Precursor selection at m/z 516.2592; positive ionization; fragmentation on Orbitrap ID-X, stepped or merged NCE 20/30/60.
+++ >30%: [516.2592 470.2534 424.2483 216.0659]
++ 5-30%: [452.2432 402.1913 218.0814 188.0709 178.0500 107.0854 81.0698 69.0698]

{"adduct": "[M+H]+", "neutral_mass": "515.2519", "precursor_ion": "C28H38NO8+", "fragments": "470.2534 C27H36NO6+, 424.2483 C26H34NO4+, 402.1913 C22H28NO6+, 218.0814 C12H12NO3+, 216.0659 C12H10NO3+, 188.0709 C11H10NO2+, 178.0500 C9H8NO3+, 69.0698 C5H9+", "neutral_losses": "CH2O2 (formic acid (or H2O + CO)) to 470.2534", "diagnostic_ions": "69.0698 = prenyl cation", "formula": "C28H37NO8", "rdbe": "11", "class": "Amino acids, peptides, and analogues", "groups": "carboxylic acid, lactam, phenol, alcohol, benzene ring, prenyl", "smiles": "CC(C)=CCCC(C)=CCCC1(C)Oc2c(c(O)cc3c2CN(C(CCC(=O)O)C(=O)O)C3=O)CC1O"}
